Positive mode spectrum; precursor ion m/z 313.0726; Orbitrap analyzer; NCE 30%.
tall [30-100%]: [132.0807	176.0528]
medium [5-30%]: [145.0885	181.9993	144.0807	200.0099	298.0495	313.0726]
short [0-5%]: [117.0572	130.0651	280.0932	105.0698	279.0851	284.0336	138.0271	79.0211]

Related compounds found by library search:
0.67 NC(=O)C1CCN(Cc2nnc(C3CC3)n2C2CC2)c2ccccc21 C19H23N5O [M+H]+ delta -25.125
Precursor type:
[M+H]+
What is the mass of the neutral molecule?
312.0657
Top-ranked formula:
C13H11F3N4S
Give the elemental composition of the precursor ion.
C13H12F3N4S+
List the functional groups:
thioether; benzene ring; trifluoromethyl
Top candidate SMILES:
Cc1ccc(C2=Nn3c(nnc3C(F)(F)F)SC2)c(C)c1
